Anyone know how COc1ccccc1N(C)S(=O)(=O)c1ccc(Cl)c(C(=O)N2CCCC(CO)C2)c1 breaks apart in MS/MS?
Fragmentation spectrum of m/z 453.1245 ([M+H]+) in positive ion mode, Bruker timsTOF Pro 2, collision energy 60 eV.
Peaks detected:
122.0605(100) "C7H8NO+"
137.0840(31)
94.0653(17) "C6H8N+"
137.9873(10)
95.0494(5) "C6H7O+"
121.0522(5)
202.9568(4) "C7H4ClO3S+"
136.0759(4) "C8H10NO+"
77.0388(2) "C6H5+"
120.0450(2) "C7H6NO+"
